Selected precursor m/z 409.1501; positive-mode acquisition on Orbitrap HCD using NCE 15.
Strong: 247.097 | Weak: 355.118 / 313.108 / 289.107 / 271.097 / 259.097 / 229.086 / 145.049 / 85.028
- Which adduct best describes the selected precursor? [M+H]+
- Precursor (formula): C20H25O9+
- Give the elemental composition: C20H24O9
- Double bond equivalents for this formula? 9
- What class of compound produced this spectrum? Organic oxygen compounds > Organooxygen compounds
- Predicted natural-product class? Polyketides > Naphthalenes > Naphthalenes and derivatives
- Known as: Torachrysone 8-O-Glucoside
- Top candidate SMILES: COc1cc(OC2OC(CO)C(O)C(O)C2O)c2c(O)c(C(C)=O)c(C)cc2c1
